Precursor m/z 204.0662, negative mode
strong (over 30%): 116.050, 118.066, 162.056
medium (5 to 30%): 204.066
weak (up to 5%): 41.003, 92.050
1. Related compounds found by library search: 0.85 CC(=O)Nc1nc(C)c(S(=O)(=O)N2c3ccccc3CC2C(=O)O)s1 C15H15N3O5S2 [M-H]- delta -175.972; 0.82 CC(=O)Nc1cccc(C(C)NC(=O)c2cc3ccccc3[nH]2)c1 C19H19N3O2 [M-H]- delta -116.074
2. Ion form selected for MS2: [M-H]-
3. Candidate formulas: C11H11NO3 (-2.0 ppm), C6H12ClN5O (+2.1 ppm), C5H12N5O2P (+3.0 ppm); 5 CHNOPSFCl formulas within 5 ppm
4. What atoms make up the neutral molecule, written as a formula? C11H11NO3
5. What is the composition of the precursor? C11H10NO3-
6. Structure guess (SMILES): CC(=O)N1c2ccccc2CC1C(=O)O
7. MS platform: Orbitrap ID-X, MSn scans merged into one pseudo-MS2
8. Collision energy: NCE 15/20/40/60 merged
